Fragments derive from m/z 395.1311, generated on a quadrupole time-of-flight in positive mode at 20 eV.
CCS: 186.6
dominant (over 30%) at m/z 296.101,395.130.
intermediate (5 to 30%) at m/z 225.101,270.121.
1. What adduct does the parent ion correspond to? [M+Na]+
2. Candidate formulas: C18H23ClF2N2O2 (+0.7 ppm), C16H19F3N4O3 (+2.6 ppm), C11H26ClN6O4P (-6.1 ppm), C22H17FN4O (+8.7 ppm); 99 CHNOPSFCl formulas within 10 ppm
3. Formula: C16H19F3N4O3
4. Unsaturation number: 8
5. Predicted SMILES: Cc1ccc(C(=O)NC2CC2)cc1NCC(=O)NC(=O)NCC(F)(F)F
